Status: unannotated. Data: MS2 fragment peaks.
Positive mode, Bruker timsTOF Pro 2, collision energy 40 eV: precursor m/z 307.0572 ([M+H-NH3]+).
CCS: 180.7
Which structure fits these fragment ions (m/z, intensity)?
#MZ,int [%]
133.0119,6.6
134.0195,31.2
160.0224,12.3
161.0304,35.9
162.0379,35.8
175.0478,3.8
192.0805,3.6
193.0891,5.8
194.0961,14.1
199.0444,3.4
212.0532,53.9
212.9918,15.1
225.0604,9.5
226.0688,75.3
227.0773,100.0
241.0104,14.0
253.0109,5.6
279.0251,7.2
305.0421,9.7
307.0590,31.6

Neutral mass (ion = [M+H-NH3]+): 307.0572 + 16.0193 = 323.0765 Da.
Note: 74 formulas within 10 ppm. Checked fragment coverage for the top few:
C8H16F3N3O5S +0.6 ppm, 93%
C14H17N3O2S2 +0.8 ppm, 100%
C11H18FN3O3S2 -2.8 ppm, 97%
C9H18ClF3N3O2P -3.9 ppm, 91%
C11H15F2N3O4S +4.1 ppm, 97%
C14H17N3O2S2 explains the most fragment signal, so it is taken as the formula (+0.8 ppm, 8 rings plus double bonds).
Interpretation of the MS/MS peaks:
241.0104 C9H9N2O2S2+, loss of C5H6
227.0773 C14H13NS+, loss of H2NO2S
226.0688 C14H12NS+, loss of H3NO2S
212.0532 C13H10NS+, loss of CH5NO2S
162.0379 C9H8NS+, loss of C5H7NO2S
161.0304 C9H7NS+, loss of C5H8NO2S
134.0195 C8H6S+, loss of C6H9N2O2S
Final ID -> NC1(c2nc(-c3ccc(S(N)(=O)=O)cc3)cs2)CCCC1 | C14H17N3O2S2
